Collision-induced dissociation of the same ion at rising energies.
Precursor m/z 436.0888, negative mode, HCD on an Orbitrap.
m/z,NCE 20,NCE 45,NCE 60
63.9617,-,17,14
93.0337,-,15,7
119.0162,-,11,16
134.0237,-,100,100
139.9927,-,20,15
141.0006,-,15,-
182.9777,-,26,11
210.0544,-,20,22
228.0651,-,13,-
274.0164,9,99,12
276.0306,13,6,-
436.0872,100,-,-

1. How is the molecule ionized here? [M-H]-
2. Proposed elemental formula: C20H23NO6S2
3. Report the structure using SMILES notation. CC(C)Oc1ccccc1NC(=O)c1ccc(S(=O)(=O)C2CCS(=O)(=O)C2)cc1
